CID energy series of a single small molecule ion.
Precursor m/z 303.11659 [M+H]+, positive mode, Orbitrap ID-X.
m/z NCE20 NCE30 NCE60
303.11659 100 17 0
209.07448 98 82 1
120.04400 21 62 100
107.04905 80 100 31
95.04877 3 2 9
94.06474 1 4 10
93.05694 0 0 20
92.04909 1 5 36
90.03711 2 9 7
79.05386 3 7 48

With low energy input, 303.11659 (C16H19N2O2S+) is the prominent product ion; with high energy input, 120.04400 (C7H6NO+) is.
1. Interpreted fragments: 209.07448 C10H13N2OS+; 120.04400 C7H6NO+; 107.04905 C7H7O+; 94.06474 C6H8N+; 93.05694 C6H7N+; 92.04909 C6H6N+; 79.05386 C6H7+
2. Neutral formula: C16H18N2O2S
3. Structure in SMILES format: O=C(Cc1cccnc1)N1CCSC(c2ccco2)CC1
